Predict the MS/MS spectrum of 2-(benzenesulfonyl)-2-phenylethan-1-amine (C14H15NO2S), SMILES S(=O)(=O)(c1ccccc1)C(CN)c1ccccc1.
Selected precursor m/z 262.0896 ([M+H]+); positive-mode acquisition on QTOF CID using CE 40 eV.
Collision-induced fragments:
77.039   175 = C6H5+; 91.055   93 = C7H7+; 93.071   128 = C7H9+; 103.055   847 = C8H7+; 120.081   1000 = C8H10N+
CCS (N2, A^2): 160.8
